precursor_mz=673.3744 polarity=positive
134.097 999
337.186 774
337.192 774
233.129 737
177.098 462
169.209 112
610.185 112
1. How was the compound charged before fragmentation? [2M+H]+
2. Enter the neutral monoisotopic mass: 336.1838
3. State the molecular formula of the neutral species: C21H24N2O2
4. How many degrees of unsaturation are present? 11
5. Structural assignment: O=C(NC1CCOC(c2ccccc2)C1)NC1CC1c1ccccc1
6. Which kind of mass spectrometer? Bruker timsTOF Pro 2
7. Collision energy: 40 eV
8. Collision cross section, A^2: 269.8
